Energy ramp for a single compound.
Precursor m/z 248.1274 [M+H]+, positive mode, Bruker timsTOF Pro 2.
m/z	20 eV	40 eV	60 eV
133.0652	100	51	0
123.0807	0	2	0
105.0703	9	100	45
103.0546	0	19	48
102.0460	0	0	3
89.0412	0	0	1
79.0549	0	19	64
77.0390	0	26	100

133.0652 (C9H9O+) is most intense at low collision energy but is overtaken by 77.0390 (C6H5+) at high collision energy.
Q: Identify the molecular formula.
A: C14H17NO3
Q: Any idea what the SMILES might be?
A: C=CCN(CC(=O)O)C(=O)c1cc(C)cc(C)c1
Q: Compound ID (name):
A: 2-[1-(3,5-dimethylphenyl)-N-(prop-2-en-1-yl)formamido]acetic acid
